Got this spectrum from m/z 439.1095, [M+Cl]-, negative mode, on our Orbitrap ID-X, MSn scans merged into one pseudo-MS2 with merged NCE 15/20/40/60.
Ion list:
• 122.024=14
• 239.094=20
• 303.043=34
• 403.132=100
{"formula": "C20H24N2O5S", "precursor_ion": "C20H24ClN2O5S-", "fragments": "403.132 C20H23N2O5S-", "smiles": "C(=O)(Nc1ccc(S(=O)(=O)NCC2CCCO2)cc1)c1cccc(OCC)c1"}
